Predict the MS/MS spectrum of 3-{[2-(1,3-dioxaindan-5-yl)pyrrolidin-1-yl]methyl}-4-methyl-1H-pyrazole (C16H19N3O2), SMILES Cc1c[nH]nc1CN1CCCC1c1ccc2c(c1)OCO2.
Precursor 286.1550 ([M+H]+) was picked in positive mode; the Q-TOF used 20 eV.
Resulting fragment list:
mz,intensity,formula
286.156,999,C16H20N3O2+
269.129,55,C16H17N2O2+
192.103,174,C11H14NO2+
175.076,522,C11H11O2+
164.119,44,C9H14N3+
145.065,78,C10H9O+
117.070,181,C9H9+
95.061,146,C5H7N2+
Collision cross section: 166.2
